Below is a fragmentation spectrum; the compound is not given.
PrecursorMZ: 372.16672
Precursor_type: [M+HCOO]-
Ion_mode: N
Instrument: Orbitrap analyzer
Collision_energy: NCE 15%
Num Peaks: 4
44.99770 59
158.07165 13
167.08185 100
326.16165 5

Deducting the [M+HCOO]- adduct from the precursor gives 372.16672 - 44.9982 = 327.1685 Da.
Only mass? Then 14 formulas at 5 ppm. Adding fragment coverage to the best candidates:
C12H22ClN9 -0.5 ppm, 100%
C12H21F4N5O +0.9 ppm, 93%
C17H21N5O2 -3.1 ppm, 100%
C15H20F3N5 +4.4 ppm, 97%
Fragments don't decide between C17H21N5O2 and C12H22ClN9 here. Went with C17H21N5O2 (-3.1 ppm, RDBE 10).
Which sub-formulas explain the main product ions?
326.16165 C17H20N5O2-, loss of formic acid from the adduct (CH2O2)
167.08185 C8H11N2O2-, loss of C10H11N3O2
158.07165 C9H8N3-, loss of C9H14N2O4
Bond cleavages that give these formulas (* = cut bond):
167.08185 *C(=O)N1CCCCC1C(=O)NC
158.07165 *Cn1cnc(-c2ccccc2)n1
The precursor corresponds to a C17H21N5O2 species with structure CNC(=O)C1CCCCN1C(=O)Cn1cnc(-c2ccccc2)n1.
